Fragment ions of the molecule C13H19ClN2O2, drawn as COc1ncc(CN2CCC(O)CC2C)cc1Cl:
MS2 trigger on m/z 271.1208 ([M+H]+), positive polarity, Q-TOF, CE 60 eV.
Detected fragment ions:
strong (>30%): 87.000
medium (5-30%): 128.027 [C6H7ClN+] 156.021 [C7H7ClNO+]
weak (<5%): 92.050 [C6H6N+] 93.058 [C6H7N+] 114.995
